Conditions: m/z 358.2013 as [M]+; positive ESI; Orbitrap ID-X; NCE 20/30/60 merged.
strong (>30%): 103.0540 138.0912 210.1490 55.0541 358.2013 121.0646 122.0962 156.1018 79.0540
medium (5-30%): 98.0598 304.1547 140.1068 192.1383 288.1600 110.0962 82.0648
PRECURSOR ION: C21H28NO4+
FRAGMENTS: 210.1490 C12H20NO2+; 138.0912 C8H12NO+; 103.0540 C8H7+
FORMULA: C21H28NO4+
CLASS: Organic acids and derivatives > Hydroxy acids and derivatives > Beta hydroxy acids and derivatives
GROUPS: ester, alcohol, quaternary ammonium, benzene ring, piperidine, morpholine, pyrrolidine
SMILES: C[N+]1(CC2CC2)C2CC(OC(=O)C(CO)c3ccccc3)CC1C1OC12
NAME: cimetropium
